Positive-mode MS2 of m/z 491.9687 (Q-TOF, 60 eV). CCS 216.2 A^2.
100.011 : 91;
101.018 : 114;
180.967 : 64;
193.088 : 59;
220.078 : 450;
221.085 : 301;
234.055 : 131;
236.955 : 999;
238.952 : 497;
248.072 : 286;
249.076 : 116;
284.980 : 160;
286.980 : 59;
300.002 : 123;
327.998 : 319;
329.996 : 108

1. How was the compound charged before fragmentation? [M+H]+
2. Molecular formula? C19H14BrN3O4S2
3. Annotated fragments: 327.998 C16H11BrNO2+; 248.072 C16H10NO2+; 101.018 C3H5N2S+; 100.011 C3H4N2S+
4. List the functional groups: amide, sulfonamide, benzene ring, furan, thiazole, aryl bromide
5. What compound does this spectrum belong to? 5-bromo-3-methyl-N-{4-[(1,3-thiazol-2-yl)sulfamoyl]phenyl}-1-benzofuran-2-carboxamide
6. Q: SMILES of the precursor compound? Cc1c(C(=O)Nc2ccc(S(=O)(=O)Nc3nccs3)cc2)oc2ccc(Br)cc12
